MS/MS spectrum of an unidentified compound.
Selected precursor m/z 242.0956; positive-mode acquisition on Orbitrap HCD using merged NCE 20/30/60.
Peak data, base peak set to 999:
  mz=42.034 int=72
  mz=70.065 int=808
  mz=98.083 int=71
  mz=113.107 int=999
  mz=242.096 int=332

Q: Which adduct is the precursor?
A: [M+H]+
Q: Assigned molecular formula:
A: C10H15N3O2S
Q: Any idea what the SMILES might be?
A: CN1CCN(Cc2nc(C(=O)O)cs2)CC1
